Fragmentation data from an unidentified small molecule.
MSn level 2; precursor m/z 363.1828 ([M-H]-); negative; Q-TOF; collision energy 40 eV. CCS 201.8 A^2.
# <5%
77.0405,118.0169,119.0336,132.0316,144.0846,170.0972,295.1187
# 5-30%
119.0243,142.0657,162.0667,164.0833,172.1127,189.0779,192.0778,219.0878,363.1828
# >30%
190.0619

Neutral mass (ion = [M-H]-): 363.1828 + 1.0073 = 364.1901 Da.
Even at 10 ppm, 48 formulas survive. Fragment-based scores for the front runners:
C21H24N4O2 +0.4 ppm, 97%
C18H25FN4O3 -2.7 ppm, 97%
C16H25ClN8 +2.8 ppm, 97%
Candidates C21H24N4O2 and C16H25ClN8 share identical fragment coverage; final call C21H24N4O2 (+0.4 ppm, RDBE 12).
Explaining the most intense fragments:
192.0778 C9H10N3O2-, loss of C12H13N
190.0619 C9H8N3O2-, loss of C12H15N
189.0779 C9H9N4O-, loss of C12H14O
172.1127 C12H14N-, loss of C9H9N3O2
164.0833 C8H10N3O-, loss of C13H13NO
162.0667 C8H8N3O-, loss of C13H15NO
142.0657 C10H8N-, loss of C11H15N3O2
Give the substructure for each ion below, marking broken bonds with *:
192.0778 *C(=O)Nc1ccnc(C(=O)N(C)C)c1
190.0619 *C(=O)Nc1ccnc(C(=O)N(C)C)c1
172.1127 *N1CC2(CCC2)C1c1ccccc1
164.0833 *Nc1ccnc(C(=O)N(C)C)c1
Correct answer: CN(C)C(=O)c1cc(NC(=O)N2CC3(CCC3)C2c2ccccc2)ccn1 with formula C21H24N4O2
